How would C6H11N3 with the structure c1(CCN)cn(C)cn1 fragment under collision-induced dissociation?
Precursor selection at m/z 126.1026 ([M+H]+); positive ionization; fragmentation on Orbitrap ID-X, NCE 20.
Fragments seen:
# ProductMz | Rel. Int.
126.1024 | 20.2
109.0758 | 100.0
97.0758 | 5.9
68.0493 | 4.5
